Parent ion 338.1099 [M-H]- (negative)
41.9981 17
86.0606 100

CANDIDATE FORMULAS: C16H22ClN3OS (-0.1 ppm), C13H25NO5S2 (-0.7 ppm), C15H24Cl2FNO2 (+1.1 ppm), C9H19ClFN9S (+4.4 ppm); 31 CHNOPSFCl formulas within 5 ppm
FORMULA: C16H22ClN3OS
DIAGNOSTIC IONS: 41.9981 = cyanate
SMILES: CC(C)C(=O)NC(=S)Nc1cccc(Cl)c1N1CCCCC1
INSTRUMENT: Orbitrap ID-X
COLLISION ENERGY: NCE 60
